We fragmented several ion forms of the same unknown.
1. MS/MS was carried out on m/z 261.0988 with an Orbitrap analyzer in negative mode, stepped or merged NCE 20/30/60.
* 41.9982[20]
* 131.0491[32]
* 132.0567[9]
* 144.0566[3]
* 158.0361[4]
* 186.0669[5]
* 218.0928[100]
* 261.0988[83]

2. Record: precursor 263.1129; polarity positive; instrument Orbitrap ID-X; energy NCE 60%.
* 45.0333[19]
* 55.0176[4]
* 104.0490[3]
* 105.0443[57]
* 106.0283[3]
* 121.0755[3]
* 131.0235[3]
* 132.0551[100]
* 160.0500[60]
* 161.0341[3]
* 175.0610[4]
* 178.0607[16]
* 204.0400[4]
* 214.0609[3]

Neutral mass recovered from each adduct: 262.1061 from 261.0988 as [M-H]-; 262.1056 from 263.1129 as [M+H]+.
Molecular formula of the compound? C12H14N4O3
Major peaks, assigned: from the [M-H]- precursor, 218.0928 C11H12N3O2-, 186.0669 C10H8N3O-, 132.0567 C7H6N3-, 131.0491 C7H5N3-, 41.9982 CNO-
Resolved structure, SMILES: COCCC(=O)Nc1ccc2[nH]nc(C(N)=O)c2c1
